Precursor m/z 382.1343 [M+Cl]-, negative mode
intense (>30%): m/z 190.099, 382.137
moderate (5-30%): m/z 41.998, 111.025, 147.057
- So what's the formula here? C18H22FN3O3
- Formula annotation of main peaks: 190.099 C10H12N3O-; 147.057 C8H7N2O-; 111.025 C6H4FO-; 41.998 CNO-
- Marker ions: 41.998 = cyanate
- Substructure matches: amide, alcohol, benzene ring, imidazole, aryl fluoride
- Proposed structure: O=C(CCOc1ccccc1F)NC1CC(Cn2ccnc2)CC1O
- Instrument: Orbitrap ID-X
- Energy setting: merged NCE 15/20/60
